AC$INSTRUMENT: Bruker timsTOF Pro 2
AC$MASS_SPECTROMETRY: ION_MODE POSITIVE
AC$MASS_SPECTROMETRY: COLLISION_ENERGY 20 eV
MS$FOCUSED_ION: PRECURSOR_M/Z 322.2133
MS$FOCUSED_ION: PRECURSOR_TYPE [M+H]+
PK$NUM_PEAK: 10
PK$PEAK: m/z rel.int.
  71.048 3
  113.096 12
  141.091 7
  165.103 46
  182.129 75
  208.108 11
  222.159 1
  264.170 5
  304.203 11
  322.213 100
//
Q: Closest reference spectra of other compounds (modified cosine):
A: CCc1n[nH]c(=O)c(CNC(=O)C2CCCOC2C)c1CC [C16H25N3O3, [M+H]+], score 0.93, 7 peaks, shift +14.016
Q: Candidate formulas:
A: C17H27N3O3 (+2.4 ppm), C12H28ClN7O (+5.1 ppm), C15H24FN7 (-5.3 ppm), C17H30ClF2N (+7.9 ppm); 14 CHNOPSFCl formulas within 10 ppm
Q: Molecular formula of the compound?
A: C17H27N3O3
Q: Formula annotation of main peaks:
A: 304.203 C17H26N3O2+, 264.170 C14H22N3O2+, 208.108 C10H14N3O2+, 182.129 C9H16N3O+, 165.103 C9H13N2O+, 141.091 C8H13O2+, 113.096 C7H13O+
Q: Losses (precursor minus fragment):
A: H2O (water) to 304.203
Q: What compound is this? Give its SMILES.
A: CCc1n[nH]c(=O)c(CNC(=O)C2CCCOC2CC)c1CC
Q: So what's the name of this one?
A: N-[(5,6-diethyl-3-oxo-2,3-dihydropyridazin-4-yl)methyl]-2-ethyloxane-3-carboxamide
